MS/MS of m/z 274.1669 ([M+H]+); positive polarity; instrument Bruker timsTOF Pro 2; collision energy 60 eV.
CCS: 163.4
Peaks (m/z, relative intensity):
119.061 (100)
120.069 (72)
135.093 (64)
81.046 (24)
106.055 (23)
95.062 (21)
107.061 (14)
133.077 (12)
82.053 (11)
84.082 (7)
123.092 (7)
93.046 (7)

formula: C14H19N5O
groups: aniline nitrogen; piperidine; imidazole; pyrimidine
smiles: C1CCN(c2cc(OCC)ncn2)CC1c1ncc[nH]1
